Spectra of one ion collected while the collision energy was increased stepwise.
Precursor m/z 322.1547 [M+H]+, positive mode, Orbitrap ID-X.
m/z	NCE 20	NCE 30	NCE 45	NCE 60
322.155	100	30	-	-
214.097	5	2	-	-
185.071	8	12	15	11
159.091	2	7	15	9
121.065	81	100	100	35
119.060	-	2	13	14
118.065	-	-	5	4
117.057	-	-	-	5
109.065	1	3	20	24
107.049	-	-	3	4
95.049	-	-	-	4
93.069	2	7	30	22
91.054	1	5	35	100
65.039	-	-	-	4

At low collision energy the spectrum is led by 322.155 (C19H20N3O2+); at high energy, 91.054 (C7H7+) takes over.
{"fragments": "185.071 C11H9N2O+; 159.091 C10H11N2+; 121.065 C8H9O+; 109.065 C7H9O+; 93.069 C7H9+; 91.054 C7H7+", "formula": "C19H19N3O2", "smiles": "COc1ccccc1CNC(=O)c1cc(C)nn1-c1ccccc1"}
